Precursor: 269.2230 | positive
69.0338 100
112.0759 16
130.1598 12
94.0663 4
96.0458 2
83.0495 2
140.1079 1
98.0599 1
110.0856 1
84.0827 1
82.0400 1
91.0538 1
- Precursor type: [M+H]+
- What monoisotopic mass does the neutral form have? 268.2151
- Formulas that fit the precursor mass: C15H28N2O2 (+2.4 ppm), C8H25FN8O (+8.2 ppm)
- Identify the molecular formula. C15H28N2O2
- Which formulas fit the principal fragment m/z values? 130.1598 C8H20N+; 112.0759 C6H10NO+; 94.0663 C6H8N+; 69.0338 C4H5O+
- Proposed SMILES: CCCCN(CCCC)C(=O)C1CC(C)CC(=O)N1
- Name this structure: (2S,4S)-N,N-dibutyl-4-methyl-6-oxopiperidine-2-carboxamide
- Which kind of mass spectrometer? Bruker timsTOF Pro 2
- Which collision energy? 60 eV
- Collision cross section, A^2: 172.4
